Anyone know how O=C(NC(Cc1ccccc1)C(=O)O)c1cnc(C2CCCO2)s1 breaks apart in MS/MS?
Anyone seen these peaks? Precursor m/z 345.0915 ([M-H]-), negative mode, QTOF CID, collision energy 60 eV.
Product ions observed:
83.992:100[C3H2NS-] 84.999:40[C3H3NS-] 91.057:48[C7H7-] 111.987:24[C4H2NOS-] 112.994:76[C4H3NOS-] 116.050:40[C8H6N-] 117.033:26 154.032:26[C7H8NOS-]
CCS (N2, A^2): 186.8
